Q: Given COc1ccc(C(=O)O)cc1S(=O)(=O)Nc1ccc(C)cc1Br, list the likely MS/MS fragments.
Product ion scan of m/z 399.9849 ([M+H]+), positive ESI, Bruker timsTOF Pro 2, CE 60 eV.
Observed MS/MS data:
106.0655; 100
184.9837; 34
183.9761; 31
77.0387; 8
79.0543; 8
104.0489; 2
